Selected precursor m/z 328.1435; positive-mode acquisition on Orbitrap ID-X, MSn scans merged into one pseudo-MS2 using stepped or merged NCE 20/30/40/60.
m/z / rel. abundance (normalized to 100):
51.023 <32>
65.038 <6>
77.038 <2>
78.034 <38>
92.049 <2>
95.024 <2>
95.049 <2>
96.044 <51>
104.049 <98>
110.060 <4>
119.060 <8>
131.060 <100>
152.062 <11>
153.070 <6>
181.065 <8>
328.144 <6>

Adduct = [M+H]+
Formula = C21H17N3O
Smiles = O=C(NCc1cnn2ccccc12)c1ccc(-c2ccccc2)cc1
